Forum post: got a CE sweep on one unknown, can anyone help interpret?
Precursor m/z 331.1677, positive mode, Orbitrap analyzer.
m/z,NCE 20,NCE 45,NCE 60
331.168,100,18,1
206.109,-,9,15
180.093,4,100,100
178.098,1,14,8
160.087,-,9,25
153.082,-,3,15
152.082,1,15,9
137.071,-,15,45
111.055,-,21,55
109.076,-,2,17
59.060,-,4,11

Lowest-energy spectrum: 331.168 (C16H20FN6O+) on top. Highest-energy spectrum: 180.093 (C9H11FN3+) on top.
Adduct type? [M+H]+. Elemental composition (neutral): C16H19FN6O. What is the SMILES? Cn1cnc(N2CCN(c3ncnc(C4CC4)c3F)CC2)cc1=O.
